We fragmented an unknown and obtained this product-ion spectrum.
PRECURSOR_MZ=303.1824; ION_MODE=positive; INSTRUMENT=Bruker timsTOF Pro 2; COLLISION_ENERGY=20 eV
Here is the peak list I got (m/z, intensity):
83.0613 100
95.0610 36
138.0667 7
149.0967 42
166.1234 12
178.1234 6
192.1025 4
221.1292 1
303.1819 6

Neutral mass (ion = [M+H]+): 303.1824 - 1.0073 = 302.1751 Da.
formula_candidates=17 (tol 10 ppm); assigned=C16H22N4O2; error=+2.8 ppm; rdbe=8
Major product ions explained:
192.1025 C11H14NO2+, loss of C5H9N3
166.1234 C10H16NO+, loss of C6H7N3O
149.0967 C10H13O+, loss of C6H10N4O
138.0667 C6H8N3O+, loss of C10H15NO
95.0610 C5H7N2+, loss of C11H16N2O2
83.0613 C4H7N2+, loss of C12H16N2O2
Matched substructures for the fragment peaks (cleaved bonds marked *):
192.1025 *C(=O)NCCc1ccc(C)c(OC)c1
166.1234 *NCCc1ccc(C)c(OC)c1
149.0967 *CCc1ccc(C)c(OC)c1
138.0667 *C(=O)NCc1cnn(C)c1
Structure: COc1cc(CCNC(=O)NCc2cnn(C)c2)ccc1C (C16H22N4O2).
